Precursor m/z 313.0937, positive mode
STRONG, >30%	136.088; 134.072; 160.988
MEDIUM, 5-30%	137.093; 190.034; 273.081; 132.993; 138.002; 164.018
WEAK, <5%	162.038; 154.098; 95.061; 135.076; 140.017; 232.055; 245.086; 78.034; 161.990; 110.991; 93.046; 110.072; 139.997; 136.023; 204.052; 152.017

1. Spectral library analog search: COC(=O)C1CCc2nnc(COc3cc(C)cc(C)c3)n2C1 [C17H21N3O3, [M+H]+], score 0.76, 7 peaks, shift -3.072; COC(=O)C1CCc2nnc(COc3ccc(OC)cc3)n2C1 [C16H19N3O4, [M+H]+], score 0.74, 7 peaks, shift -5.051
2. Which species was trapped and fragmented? [M+H]+
3. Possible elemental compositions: C13H14F2N4OS (+2.5 ppm), C9H13N8O3P (+5.1 ppm), C15H15ClF2N2O (+7.5 ppm); 55 CHNOPSFCl formulas within 10 ppm
4. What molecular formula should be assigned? C13H14F2N4OS
5. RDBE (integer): 8
6. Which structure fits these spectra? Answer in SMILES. Cc1nc2n(n1)CC(NC(=O)c1ccsc1C(F)F)CC2
7. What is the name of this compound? 2-(difluoromethyl)-N-{2-methyl-5H,6H,7H,8H-[1,2,4]triazolo[1,5-a]pyridin-6-yl}thiophene-3-carboxamide
8. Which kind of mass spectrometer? Bruker timsTOF Pro 2
9. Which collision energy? 40 eV
10. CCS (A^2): 165.9
